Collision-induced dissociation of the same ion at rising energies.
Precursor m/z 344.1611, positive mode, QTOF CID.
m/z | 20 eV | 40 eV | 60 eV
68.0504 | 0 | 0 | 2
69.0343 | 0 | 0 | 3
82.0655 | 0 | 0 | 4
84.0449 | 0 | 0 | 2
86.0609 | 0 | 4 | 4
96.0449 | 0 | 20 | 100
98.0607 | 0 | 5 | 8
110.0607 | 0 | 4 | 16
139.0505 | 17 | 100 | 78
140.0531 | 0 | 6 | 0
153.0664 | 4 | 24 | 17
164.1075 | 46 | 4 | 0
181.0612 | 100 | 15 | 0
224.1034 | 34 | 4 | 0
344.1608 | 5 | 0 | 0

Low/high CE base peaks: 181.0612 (C8H9N2O3+) / 96.0449 (C5H6NO+).
What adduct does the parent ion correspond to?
[M+H]+
Which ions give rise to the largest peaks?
224.1034 C10H14N3O3+, 181.0612 C8H9N2O3+, 164.1075 C10H14NO+, 153.0664 C7H9N2O2+, 139.0505 C6H7N2O2+, 110.0607 C6H8NO+, 96.0449 C5H6NO+
Write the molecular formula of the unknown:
C18H21N3O4
Putative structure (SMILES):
c1(C)[nH]c(=O)[nH]c(=O)c1CCC(=O)N1CCOCC1c1ccccc1
